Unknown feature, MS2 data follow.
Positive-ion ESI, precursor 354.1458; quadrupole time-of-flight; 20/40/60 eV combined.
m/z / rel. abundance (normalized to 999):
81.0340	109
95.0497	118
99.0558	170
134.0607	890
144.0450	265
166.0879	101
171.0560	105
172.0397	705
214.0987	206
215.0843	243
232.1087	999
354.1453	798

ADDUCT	[M+H]+
NEUTRAL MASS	353.1376
PRECURSOR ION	C19H20N3O4+
FRAGMENTS	232.1087 C12H14N3O2+; 172.0397 C10H6NO2+; 134.0607 C8H8NO+
FORMULA	C19H19N3O4
RDBE	12
GROUPS	amide; lactam; benzene ring; piperazine; furan
SMILES	O=C1NCCN(C(=O)CCc2ccoc2)C1Cc1nc2ccccc2o1
